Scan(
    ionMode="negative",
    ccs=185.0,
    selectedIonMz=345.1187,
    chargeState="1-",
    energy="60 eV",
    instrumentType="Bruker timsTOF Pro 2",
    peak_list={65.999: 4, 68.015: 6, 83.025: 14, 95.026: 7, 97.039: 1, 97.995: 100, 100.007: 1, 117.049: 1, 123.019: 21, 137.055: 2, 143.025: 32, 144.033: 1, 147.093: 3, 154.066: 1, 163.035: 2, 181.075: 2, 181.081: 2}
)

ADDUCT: [M-H]-
NEUTRAL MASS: 346.1275
PRECURSOR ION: C14H19F2N4O2S-
FRAGMENTS: 123.019 C5H3N2O2-; 97.995 C3H2N2S-; 95.026 C4H3N2O-; 83.025 C3H3N2O-; 65.999 C3NO-
FORMULA: C14H20F2N4O2S
RDBE: 6
GROUPS: amide, urea, thiazole
SMILES: O=C(CNC(=O)Nc1ncc(C2CCCCC2)s1)NCC(F)F
